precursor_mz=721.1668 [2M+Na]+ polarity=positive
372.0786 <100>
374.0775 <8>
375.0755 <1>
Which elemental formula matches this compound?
C19H15N3O2S
Formula, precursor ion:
C38H30N6NaO4S2+
Which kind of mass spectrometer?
Bruker timsTOF Pro 2
Collision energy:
40 eV
Collision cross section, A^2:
261.7
